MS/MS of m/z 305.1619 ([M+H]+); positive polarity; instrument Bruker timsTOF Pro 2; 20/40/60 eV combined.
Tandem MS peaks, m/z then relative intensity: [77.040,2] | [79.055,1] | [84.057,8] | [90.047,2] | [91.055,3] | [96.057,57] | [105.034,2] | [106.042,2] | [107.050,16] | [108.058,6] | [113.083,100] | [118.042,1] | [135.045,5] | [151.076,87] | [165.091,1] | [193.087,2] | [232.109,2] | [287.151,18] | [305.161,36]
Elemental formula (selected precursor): C15H21N4O3+. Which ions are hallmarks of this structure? 107.050 = hydroxybenzyl; 91.055 = benzyl/tropylium. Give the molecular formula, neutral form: C15H20N4O3. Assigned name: 3-(3,4-dimethoxyphenyl)-N-[(5-methyl-1H-1,2,4-triazol-3-yl)methyl]propanamide. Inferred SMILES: COc1ccc(CCC(=O)NCc2n[nH]c(C)n2)cc1OC.
